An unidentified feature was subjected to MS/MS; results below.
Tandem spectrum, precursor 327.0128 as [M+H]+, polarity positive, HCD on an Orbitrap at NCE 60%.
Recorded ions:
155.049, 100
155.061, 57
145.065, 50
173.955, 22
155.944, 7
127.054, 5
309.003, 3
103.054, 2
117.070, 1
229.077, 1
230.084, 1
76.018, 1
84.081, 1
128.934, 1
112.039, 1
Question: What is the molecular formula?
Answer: C16H11BrN2O
Question: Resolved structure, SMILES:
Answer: O=C(Nc1ccc(Br)cn1)c1ccc2ccccc2c1
